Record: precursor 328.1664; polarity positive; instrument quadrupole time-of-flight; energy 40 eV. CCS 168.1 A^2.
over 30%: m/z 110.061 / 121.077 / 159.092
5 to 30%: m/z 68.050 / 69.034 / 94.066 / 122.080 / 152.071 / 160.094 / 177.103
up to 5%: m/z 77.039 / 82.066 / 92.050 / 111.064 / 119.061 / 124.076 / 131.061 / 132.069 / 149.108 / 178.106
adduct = [M+H]+
neutral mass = 327.1583
candidate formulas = C18H21N3O3 (+2.5 ppm), C16H18FN7 (-5.0 ppm), C15H22F5NO (-9.3 ppm); 36 CHNOPSFCl formulas within 10 ppm
formula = C18H21N3O3
fragments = 177.103 C10H13N2O+; 159.092 C10H11N2+; 121.077 C7H9N2+; 110.061 C6H8NO+; 94.066 C6H8N+
groups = amide; lactam; benzene ring
smiles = Cc1noc(C)c1CCC(=O)N1CC(C)C(=O)Nc2ccccc21
